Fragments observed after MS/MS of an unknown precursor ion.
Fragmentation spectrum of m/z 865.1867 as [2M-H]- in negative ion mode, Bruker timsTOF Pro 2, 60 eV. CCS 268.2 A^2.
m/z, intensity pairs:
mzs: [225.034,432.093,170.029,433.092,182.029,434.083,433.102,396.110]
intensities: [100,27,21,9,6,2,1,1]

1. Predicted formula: C19H20ClN5O3S
2. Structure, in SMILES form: Cc1cc(C)n(-c2ccc(Cl)c(C(=O)NCCc3ccc(S(N)(=O)=O)cc3)n2)n1
